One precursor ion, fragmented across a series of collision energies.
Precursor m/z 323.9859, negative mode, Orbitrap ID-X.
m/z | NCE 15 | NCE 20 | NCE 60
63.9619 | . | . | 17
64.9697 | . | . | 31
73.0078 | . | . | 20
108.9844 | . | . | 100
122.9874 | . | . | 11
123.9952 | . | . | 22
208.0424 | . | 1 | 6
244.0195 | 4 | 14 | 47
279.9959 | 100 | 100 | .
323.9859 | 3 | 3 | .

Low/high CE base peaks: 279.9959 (C10H12Cl2NO2S-) / 108.9844 (C6H2Cl-).
Ion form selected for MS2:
[M-H]-
Formula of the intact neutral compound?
C11H13Cl2NO4S
Proposed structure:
CC(C)CNS(=O)(=O)c1cc(C(=O)O)c(Cl)cc1Cl
What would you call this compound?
2,4-Dichloro-5-isobutylsulfamoyl-benzoic acid
